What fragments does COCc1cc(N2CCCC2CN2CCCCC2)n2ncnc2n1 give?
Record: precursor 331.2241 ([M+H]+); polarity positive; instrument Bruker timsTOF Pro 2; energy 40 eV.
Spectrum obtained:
-----
98.097:4
120.081:4
124.113:4
152.108:6
152.144:3
186.078:4
187.097:2
192.089:28
214.109:10
215.116:7
216.122:4
218.104:7
246.135:100
248.147:4
331.224:3
-----
